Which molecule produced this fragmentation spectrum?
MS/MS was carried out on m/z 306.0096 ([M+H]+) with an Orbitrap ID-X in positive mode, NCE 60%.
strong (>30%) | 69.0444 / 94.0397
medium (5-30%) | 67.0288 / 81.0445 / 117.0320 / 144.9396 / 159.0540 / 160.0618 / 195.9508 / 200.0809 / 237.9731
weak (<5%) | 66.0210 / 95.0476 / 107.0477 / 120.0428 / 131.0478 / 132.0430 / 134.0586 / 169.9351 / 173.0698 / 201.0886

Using [M+H]+, the arithmetic 306.0096 - 1.0073 gives 305.0023 Da for M.
Allowing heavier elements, C10H8BrN7 fits at -0.4 ppm (RDBE 10).
Fragment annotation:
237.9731 C7H5BrN5+, loss of C3H4N2
160.0618 C7H6N5+, loss of C3H3BrN2
159.0540 C7H5N5+, loss of C3H4BrN2
69.0444 C3H5N2+, loss of C7H4BrN5
67.0288 C3H3N2+, loss of C7H6BrN5
The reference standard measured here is Taminadenant, C10H8BrN7, Nc1nc(-n2cccn2)nc(-n2cccn2)c1Br.
Classification: Diazines / Pyrimidines and pyrimidine derivatives
